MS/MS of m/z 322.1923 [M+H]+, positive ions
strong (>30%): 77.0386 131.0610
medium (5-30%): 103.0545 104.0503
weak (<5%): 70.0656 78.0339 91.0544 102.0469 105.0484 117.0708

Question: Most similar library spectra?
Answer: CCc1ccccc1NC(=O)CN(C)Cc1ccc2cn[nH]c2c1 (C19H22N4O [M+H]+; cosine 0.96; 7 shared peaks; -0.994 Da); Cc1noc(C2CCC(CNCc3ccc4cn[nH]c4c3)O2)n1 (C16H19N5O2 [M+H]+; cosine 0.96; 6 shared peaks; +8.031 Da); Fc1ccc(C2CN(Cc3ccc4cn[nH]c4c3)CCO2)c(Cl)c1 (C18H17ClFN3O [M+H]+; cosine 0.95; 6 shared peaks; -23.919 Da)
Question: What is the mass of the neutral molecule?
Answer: 321.1841
Question: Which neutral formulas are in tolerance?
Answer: C12H25ClFN7 (+1.9 ppm), C20H23N3O (+2.8 ppm), C10H21F2N9O (+4.1 ppm), C16H29ClFNO2 (-6.4 ppm); 16 CHNOPSFCl formulas within 10 ppm
Question: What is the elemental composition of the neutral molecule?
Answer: C20H23N3O
Question: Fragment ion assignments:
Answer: 131.0610 C8H7N2+, 103.0545 C8H7+, 102.0469 C8H6+, 77.0386 C6H5+
Question: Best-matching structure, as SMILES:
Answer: OCC1CN(Cc2ccc3cn[nH]c3c2)CCC1c1ccccc1
Question: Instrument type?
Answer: Bruker timsTOF Pro 2
Question: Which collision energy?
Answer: 60 eV
Question: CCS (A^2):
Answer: 182.3
